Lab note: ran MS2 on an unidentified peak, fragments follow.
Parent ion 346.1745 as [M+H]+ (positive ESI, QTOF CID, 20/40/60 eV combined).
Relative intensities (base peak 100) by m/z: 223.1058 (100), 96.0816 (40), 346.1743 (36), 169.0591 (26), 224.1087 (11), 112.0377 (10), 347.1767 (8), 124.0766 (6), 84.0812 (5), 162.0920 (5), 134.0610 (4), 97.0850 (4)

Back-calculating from [M+H]+, 346.1745 - 1.0073 yields a neutral mass of 345.1672 Da.
Neutral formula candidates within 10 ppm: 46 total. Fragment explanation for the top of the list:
C11H20FN9O3 -0.3 ppm, 95%
C9H22F3N9S +0.4 ppm, 95%
C16H22F3N3O2 +2.4 ppm, 95%
C18H23N3O4 -4.7 ppm, 95%
Fragment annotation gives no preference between C16H22F3N3O2 and C18H23N3O4; C16H22F3N3O2 is the formula (+2.4 ppm, RDBE 6).
Can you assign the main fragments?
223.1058 C9H14F3N2O+, loss of C7H9NO
169.0591 C5H8F3N2O+, loss of C11H15NO
112.0377 C3H5F3N+, loss of C13H18N2O2
96.0816 C6H10N+, loss of C10H13F3N2O2
84.0812 C5H10N+, loss of C11H13F3N2O2; tetrahydropyridinium (piperidine type)
Which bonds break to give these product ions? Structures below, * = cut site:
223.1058 *C1CCN(CC(=O)NCC(F)(F)F)CC1
96.0816 *CN1CCC(*)CC1
84.0812 *C1CCN(*)CC1
The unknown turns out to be 2-{4-[(3-methoxyphenyl)amino]piperidin-1-yl}-N-(2,2,2-trifluoroethyl)acetamide; its formula is C16H22F3N3O2 and its SMILES is COc1cccc(NC2CCN(CC(=O)NCC(F)(F)F)CC2)c1.
